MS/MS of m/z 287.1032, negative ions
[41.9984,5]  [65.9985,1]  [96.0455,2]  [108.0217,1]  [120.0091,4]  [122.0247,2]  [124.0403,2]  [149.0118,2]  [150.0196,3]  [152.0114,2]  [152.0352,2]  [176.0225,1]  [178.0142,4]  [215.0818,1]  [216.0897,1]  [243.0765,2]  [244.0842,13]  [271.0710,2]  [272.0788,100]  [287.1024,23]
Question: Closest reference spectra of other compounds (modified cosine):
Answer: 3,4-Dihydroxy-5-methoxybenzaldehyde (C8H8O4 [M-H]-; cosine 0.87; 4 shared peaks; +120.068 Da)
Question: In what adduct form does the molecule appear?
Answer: [M-H]-
Question: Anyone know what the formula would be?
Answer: C15H16N2O4
Question: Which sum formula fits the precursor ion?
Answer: C15H15N2O4-
Question: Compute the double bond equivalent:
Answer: 9
Question: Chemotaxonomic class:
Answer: Organoheterocyclic compounds > Benzodiazepines > 1,4-benzodiazepines
Question: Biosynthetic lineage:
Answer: Alkaloids > Anthranilic acid alkaloids > Benzodiazepine alkaloids
Question: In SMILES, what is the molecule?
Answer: CC=C1CC2C(=O)Nc3cc(O)c(OC)cc3C(=O)N2C1
Question: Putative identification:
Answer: Oxotomaymycin
Question: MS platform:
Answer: Orbitrap ID-X, MSn scans merged into one pseudo-MS2
Question: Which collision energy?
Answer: NCE 20/30/40/60 merged
